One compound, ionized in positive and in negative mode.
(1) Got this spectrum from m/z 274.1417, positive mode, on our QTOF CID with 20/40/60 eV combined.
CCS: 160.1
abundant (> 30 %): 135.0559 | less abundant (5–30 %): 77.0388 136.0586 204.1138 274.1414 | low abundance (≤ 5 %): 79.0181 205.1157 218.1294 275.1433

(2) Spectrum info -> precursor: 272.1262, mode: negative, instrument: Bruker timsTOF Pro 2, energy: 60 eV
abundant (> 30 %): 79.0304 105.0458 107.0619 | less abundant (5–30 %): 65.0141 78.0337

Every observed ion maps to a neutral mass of 273.1344 from 274.1417 as [M+H]+; 273.1335 from 272.1262 as [M-H]-.
Deduce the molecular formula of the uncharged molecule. C12H15N7O
Label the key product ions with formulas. from the [M+H]+ precursor, 204.1138 C11H14N3O+, 135.0559 C7H7N2O+
Best-matching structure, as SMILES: c1(C2CCCN2C(=O)c2cc3n(n2)CCC3)nnn[nH]1
